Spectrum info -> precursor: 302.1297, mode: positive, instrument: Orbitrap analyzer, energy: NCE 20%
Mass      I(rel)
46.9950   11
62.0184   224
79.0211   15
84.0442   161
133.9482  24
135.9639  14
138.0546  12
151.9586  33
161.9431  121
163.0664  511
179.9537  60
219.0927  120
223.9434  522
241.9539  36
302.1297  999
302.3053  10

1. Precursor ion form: [M+H]+
2. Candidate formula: C16H16FN3O2
3. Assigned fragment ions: 219.0927 C12H12FN2O+, 163.0664 C9H8FN2+, 84.0442 C4H6NO+
4. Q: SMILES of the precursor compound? CC(C(=O)Nc1cnc2c(F)cccc2c1)C1CCC(=O)N1
